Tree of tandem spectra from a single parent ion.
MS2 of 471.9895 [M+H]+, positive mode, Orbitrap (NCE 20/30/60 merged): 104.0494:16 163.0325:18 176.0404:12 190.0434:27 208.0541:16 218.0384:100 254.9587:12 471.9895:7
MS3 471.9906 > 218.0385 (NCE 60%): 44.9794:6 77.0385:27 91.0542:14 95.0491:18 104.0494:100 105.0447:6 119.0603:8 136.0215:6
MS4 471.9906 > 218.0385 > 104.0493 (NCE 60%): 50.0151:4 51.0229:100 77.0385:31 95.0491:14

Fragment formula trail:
C19H15BrN5OS2+ -(C9H7BrN2S)-> C10H8N3OS+
formula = C19H14BrN5OS2
name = N-[4-(4-bromophenyl)-1,3-thiazol-2-yl]-2-[(1-phenyl-1H-1,2,4-triazol-3-yl)sulfanyl]acetamide
smiles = O=C(CSc1ncn(-c2ccccc2)n1)Nc1nc(-c2ccc(Br)cc2)cs1
